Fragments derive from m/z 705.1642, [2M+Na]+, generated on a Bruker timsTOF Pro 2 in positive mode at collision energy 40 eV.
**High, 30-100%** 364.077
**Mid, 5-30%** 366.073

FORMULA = C14H19N3O3S2
